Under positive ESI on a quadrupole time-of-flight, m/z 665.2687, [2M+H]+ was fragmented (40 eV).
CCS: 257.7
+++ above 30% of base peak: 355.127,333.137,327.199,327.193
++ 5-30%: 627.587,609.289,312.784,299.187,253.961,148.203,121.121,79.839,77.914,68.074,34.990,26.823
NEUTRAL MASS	332.1307
FORMULA	C16H20N4O2S
NAME	4-{1-[3-(thiophen-3-yl)-1H-pyrazole-4-carbonyl]pyrrolidin-3-yl}morpholine
SMILES	c1(-c2ccsc2)n[nH]cc1C(=O)N1CCC(N2CCOCC2)C1
